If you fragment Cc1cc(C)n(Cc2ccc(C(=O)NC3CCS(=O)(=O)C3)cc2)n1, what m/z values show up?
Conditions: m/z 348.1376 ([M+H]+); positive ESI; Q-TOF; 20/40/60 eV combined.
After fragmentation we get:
s 30-100%:
105.070 252.070 [C12H14NO3S+] 348.139 [C17H22N3O3S+]
m 5-30%:
90.047 [C7H6+] 91.055 [C7H7+] 104.063 106.066 [C7H8N+] 107.050 [C7H7O+] 118.042 132.081 [C9H10N+] 134.061 [C8H8NO+] 170.097 [C12H12N+] 213.103 [C13H13N2O+] 224.075 [C11H14NO2S+]
CCS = 188.3
